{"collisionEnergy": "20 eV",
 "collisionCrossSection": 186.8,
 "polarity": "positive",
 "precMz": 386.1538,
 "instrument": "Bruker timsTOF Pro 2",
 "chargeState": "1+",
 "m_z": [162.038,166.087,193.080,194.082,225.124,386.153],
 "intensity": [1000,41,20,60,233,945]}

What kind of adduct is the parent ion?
[M+H]+
Which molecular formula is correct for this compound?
C20H23N3O3S
Formula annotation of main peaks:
225.124 C11H17N2O3+; 194.082 C10H12NO3+; 166.087 C9H12NO2+; 162.038 C9H8NS+
Notes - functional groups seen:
amide, imide, benzene ring, thiazole
Proposed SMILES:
CC(c1nc2ccccc2s1)N(C)C(=O)CN1C(=O)CC2(CCCC2)C1=O
What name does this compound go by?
N-[1-(1,3-benzothiazol-2-yl)ethyl]-2-{1,3-dioxo-2-azaspiro[4.4]nonan-2-yl}-N-methylacetamide
